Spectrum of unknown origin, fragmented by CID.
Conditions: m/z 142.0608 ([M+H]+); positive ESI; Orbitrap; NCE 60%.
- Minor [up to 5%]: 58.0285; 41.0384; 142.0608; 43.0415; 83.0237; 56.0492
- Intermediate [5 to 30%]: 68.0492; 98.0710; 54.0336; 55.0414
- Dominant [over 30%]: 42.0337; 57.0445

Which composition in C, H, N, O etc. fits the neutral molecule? C5H7N3O2
Output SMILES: n1nc(C)c(C(=O)O)n1C
